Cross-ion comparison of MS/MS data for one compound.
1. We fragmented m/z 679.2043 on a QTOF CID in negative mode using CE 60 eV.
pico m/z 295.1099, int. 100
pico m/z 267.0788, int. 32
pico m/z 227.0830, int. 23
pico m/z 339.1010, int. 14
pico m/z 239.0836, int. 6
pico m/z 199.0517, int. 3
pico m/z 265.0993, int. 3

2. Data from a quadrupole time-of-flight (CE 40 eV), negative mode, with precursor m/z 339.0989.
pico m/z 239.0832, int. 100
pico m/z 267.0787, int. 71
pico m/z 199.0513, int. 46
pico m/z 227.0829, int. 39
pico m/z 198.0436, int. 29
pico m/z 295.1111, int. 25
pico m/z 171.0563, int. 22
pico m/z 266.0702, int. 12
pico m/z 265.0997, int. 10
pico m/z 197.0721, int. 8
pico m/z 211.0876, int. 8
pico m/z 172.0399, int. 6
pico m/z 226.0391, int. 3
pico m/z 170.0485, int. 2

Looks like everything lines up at 340.1058 from 679.2043 as [2M-H]-; 340.1062 from 339.0989 as [M-H]- neutral.
Question: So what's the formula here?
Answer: C18H16N2O5
Question: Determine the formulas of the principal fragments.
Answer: from the [2M-H]- precursor, 295.1099 C17H15N2O3-, 267.0788 C15H11N2O3-, 239.0836 C14H11N2O2-, 227.0830 C13H11N2O2-, 199.0517 C11H7N2O2-
Question: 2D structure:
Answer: O=C(O)C1CC1C(=O)Nc1cccc(-c2ccc3c(c2)OCCO3)n1
